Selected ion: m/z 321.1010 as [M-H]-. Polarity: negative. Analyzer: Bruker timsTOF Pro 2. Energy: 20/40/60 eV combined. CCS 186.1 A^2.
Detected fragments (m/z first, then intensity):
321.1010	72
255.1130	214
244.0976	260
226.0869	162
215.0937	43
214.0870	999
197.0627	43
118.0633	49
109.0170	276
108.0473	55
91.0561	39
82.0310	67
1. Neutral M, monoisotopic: 322.1084
2. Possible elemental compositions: C16H19ClN2O3 (-0.4 ppm), C11H20Cl2N6O (+2.2 ppm), C10H20ClN6O2P (+2.8 ppm); 59 CHNOPSFCl formulas within 10 ppm
3. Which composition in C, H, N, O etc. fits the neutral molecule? C16H19ClN2O3
4. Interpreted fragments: 255.1130 C15H15N2O2-, 108.0473 C6H6NO-, 82.0310 C4H4NO-
5. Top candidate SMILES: Cc1ccccc1C(CO)NC(=O)CCc1c(C)noc1Cl
